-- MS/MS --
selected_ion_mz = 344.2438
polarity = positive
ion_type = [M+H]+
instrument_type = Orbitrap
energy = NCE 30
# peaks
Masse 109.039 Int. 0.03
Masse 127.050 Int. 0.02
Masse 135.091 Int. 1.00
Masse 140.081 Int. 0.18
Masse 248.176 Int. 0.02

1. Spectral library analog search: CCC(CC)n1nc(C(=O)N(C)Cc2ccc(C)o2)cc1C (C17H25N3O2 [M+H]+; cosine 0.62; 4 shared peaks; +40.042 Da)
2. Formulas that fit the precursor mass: C19H37NS2 (-0.6 ppm), C18H33NO5 (+1.9 ppm), C19H29N5O (-2.0 ppm), C11H31ClFN9 (-2.8 ppm); 5 CHNOPSFCl formulas within 5 ppm
3. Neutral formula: C19H29N5O
4. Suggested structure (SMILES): CCC(CC)n1nc(C)cc1C(=O)N(C)C1CCCc2c1cnn2C
